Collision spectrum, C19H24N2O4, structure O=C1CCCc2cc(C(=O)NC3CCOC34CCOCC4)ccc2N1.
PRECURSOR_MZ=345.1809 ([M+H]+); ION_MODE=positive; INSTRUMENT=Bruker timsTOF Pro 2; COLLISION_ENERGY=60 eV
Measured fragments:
5–30 %: 118.0670; 133.0523; 171.0445
> 30 %: 105.0575; 115.0547; 116.0621; 117.0579; 117.0696; 132.0807; 144.0574; 160.0764; 188.0706
CCS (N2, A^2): 189.1
